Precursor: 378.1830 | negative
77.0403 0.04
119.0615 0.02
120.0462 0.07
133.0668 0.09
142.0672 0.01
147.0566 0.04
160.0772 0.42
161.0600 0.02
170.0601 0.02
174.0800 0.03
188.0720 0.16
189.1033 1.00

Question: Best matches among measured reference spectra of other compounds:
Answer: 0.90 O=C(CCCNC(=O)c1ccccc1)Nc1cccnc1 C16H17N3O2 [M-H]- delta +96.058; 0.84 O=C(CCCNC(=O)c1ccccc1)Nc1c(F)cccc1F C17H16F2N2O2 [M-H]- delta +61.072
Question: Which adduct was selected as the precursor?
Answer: [M-H]-
Question: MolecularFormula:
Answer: C22H25N3O3
Question: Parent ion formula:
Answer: C22H24N3O3-
Question: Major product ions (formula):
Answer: 189.1033 C11H13N2O-; 188.0720 C11H10NO2-; 174.0800 C10H10N2O-; 160.0772 C10H10NO-; 147.0566 C8H7N2O-; 133.0668 C9H9O-; 120.0462 C7H6NO-; 77.0403 C6H5-
Question: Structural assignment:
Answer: Cc1cc(NC(=O)CCCNC(=O)c2ccccc2)ccc1N1CCCC1=O
Question: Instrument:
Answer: Bruker timsTOF Pro 2
Question: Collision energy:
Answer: 40 eV
Question: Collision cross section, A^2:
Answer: 199.8
